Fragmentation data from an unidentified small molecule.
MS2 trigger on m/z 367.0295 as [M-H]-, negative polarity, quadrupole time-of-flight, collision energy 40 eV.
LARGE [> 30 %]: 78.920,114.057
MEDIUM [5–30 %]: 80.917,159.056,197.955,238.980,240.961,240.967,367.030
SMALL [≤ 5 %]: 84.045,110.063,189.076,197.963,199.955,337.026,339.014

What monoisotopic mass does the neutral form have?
368.0372
State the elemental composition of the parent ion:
C15H16BrN2O4-
Formula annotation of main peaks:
240.961 C8H6BrN2O2-; 114.057 C5H8NO2-; 78.920 Br-
Give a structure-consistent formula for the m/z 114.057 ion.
C5H8NO2-
Loss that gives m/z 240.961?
C7H10O2
Motif-indicating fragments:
78.920 = bromide
Write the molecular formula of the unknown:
C15H17BrN2O4
Sum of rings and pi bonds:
8
What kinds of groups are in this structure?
carboxylic acid; amide; pyridine; aryl bromide
What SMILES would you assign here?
O=C(NCC1(C(=O)O)CC1)C1CCOC1c1cncc(Br)c1
